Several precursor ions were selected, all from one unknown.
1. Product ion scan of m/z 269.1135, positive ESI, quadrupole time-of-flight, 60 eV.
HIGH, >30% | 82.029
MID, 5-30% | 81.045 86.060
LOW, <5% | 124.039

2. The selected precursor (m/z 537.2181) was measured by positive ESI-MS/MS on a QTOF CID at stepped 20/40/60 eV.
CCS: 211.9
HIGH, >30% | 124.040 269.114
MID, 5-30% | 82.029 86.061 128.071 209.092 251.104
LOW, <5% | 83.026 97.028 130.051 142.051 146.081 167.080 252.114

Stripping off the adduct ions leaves 268.1062 from 269.1135 as [M+H]+, 268.1054 from 537.2181 as [2M+H]+.
formula	C12H16N2O5
fragments	from the [2M+H]+ precursor, 269.114 C12H17N2O5+; 251.104 C12H15N2O4+; 209.092 C10H13N2O3+; 124.040 C6H6NO2+; 82.029 C4H4NO+
smiles	O=C(O)CC1COCCN1C(=O)c1c(C)noc1C
name	2-[4-(3,5-dimethyl-1,2-oxazole-4-carbonyl)morpholin-3-yl]acetic acid
